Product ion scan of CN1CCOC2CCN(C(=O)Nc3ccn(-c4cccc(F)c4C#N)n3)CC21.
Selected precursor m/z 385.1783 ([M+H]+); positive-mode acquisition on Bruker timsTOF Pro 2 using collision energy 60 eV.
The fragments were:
82.0653 34
84.0811 34
88.0757 47
120.0250 13
126.0917 41
128.1074 61
134.0408 23
138.0918 13
147.0358 32
157.1339 37
159.0356 23
161.0519 19
174.0466 53
186.0468 45
201.0578 20
229.0526 100
